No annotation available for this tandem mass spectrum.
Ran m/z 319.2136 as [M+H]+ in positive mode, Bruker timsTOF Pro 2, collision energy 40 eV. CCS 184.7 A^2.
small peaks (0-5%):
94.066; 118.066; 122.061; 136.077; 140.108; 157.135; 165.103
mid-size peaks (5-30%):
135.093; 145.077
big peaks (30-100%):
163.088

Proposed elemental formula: C17H26N4O2
Structure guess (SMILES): Cc1ncc(C(=O)N2CCC3OCCN(C)C3C2)c(C(C)C)n1
